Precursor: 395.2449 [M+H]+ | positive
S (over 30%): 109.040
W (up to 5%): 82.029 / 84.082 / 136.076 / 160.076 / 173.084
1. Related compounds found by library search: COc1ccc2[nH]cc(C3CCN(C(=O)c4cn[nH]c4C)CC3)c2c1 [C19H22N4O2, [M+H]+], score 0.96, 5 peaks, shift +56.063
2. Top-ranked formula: C23H30N4O2
3. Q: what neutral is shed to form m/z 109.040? C18H26N2O
4. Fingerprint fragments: 84.082 = tetrahydropyridinium (piperidine type)
5. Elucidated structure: COc1ccc2[nH]cc(C3CCN(C(=O)c4cn(C(C)(C)C)nc4C)CC3)c2c1
6. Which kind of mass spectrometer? Bruker timsTOF Pro 2
7. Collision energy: 60 eV
8. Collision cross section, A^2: 207.2
